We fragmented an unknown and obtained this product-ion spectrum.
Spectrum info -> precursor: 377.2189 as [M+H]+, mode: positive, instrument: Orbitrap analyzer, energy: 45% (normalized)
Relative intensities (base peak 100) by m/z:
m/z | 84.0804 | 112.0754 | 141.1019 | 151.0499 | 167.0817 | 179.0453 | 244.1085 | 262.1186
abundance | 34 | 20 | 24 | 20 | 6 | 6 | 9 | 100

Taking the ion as [M+H]+, the neutral mass is 377.2189 - 1.0073 = 376.2116 Da.
Filtering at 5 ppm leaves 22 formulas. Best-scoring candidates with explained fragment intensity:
C12H28N10O2S -0.3 ppm, 100%
C19H28N4O4 +1.5 ppm, 100%
C17H30F2N4OS +2.1 ppm, 88%
C14H29ClN8O2 +3.8 ppm, 87%
Tied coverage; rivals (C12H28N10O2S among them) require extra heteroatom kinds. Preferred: C19H28N4O4, +1.5 ppm, RDBE 8.
Peak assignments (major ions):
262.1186 C13H16N3O3+, loss of C6H13NO
151.0499 C7H7N2O2+, loss of C12H22N2O2
141.1019 C7H13N2O+, loss of C12H16N2O3
112.0754 C6H10NO+, loss of C13H19N3O3
84.0804 C5H10N+, loss of C14H19N3O4
Answer: C19H28N4O4, C(=O)(NCC(=O)N1CCCC1CN1CC(C)OC(C)C1)c1ncccc1O
